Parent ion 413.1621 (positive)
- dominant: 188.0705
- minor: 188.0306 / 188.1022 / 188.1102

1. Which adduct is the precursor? [M+H]+
2. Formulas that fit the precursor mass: C19H23F3N4OS (+0.9 ppm), C23H25ClN2O3 (-1.3 ppm), C18H22F2N4O5 (-2.4 ppm), C19H26F2N4S2 (-4.5 ppm); 82 CHNOPSFCl formulas within 5 ppm
3. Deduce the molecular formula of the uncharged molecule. C23H25ClN2O3
4. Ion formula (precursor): C23H26ClN2O3+
5. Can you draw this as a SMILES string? CN1C(=O)CCc2cc(C(=O)NCC3(c4ccc(Cl)cc4)CCOCC3)ccc21
6. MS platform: Orbitrap ID-X
7. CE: NCE 30%
